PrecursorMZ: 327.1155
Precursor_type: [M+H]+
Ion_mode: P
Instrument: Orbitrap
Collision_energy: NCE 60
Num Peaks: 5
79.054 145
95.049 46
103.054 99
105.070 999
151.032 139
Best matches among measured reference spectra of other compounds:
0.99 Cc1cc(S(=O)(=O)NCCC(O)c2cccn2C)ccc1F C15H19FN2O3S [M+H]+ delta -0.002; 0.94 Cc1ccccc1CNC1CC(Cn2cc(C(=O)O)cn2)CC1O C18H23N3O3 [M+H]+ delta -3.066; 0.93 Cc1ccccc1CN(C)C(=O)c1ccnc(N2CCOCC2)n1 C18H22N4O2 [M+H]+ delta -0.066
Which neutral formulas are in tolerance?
C10H22N4O4S2 (-0.1 ppm), C18H18N2O2S (-2.1 ppm), C14H21ClF2O4 (-4.4 ppm), C18H15FN2O3 (+4.8 ppm), C13H21F3N2S2 (-4.9 ppm); 33 CHNOPSFCl formulas within 5 ppm
Proposed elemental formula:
C18H18N2O2S
Precursor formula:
C18H19N2O2S+
Annotate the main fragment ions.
151.032 C7H7N2S+; 105.070 C8H9+; 103.054 C8H7+; 79.054 C6H7+
Anyone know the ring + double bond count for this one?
11
SMILES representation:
O=C(O)CCn1c(SCCc2ccccc2)nc2ccccc21
